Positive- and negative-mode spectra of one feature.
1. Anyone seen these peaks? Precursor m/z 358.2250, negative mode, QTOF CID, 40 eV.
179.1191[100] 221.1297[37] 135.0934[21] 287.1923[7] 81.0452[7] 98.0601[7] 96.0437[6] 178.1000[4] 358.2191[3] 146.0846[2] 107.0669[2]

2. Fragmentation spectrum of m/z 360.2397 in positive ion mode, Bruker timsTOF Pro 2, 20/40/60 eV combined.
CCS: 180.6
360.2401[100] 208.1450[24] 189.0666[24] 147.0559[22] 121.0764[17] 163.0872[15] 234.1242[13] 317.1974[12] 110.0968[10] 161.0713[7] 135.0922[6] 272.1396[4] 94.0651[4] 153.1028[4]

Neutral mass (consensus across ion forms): 359.2323 from 358.2250 as [M-H]-; 359.2324 from 360.2397 as [M+H]+
1. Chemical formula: C19H29N5O2
2. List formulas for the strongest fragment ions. from the [M+H]+ precursor, 208.1450 C11H18N3O+; 189.0666 C10H9N2O2+; 163.0872 C9H11N2O+; 147.0559 C8H7N2O+; 121.0764 C7H9N2+
3. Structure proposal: CCN1C(=O)CCC(C(=O)NCC2=CCN(C)CC2)C1c1ccnn1C
